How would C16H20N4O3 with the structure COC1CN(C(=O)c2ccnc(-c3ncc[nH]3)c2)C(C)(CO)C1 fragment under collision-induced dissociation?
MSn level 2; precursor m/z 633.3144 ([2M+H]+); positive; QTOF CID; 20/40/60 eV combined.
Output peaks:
strong (>30%): 317.1616
medium (5-30%): 285.1342 245.1039 172.0504
weak (<5%): 299.1497
